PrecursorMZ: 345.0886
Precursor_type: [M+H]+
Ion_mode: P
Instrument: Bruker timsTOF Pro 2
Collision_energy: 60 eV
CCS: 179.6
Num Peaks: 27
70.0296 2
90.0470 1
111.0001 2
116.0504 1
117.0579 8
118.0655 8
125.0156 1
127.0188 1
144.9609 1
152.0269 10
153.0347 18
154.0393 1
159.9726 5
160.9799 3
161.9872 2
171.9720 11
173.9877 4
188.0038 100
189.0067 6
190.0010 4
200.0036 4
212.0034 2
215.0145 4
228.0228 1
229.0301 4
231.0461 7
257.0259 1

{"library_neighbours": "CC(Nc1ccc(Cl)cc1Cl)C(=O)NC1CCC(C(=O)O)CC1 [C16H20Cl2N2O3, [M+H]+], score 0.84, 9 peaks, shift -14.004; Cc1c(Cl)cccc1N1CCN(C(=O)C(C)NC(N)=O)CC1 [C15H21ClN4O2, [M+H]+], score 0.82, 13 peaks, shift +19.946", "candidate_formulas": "C14H18Cl2N4O2 (+1.9 ppm), C13H26ClO2PS2 (+3.7 ppm), C9H16Cl2F2N8 (-8.7 ppm), C11H19Cl2F5N2 (-9.4 ppm); 112 CHNOPSFCl formulas within 10 ppm", "formula": "C14H18Cl2N4O2", "smiles": "NC(=O)NCCC(=O)N1CCN(c2c(Cl)cccc2Cl)CC1"}
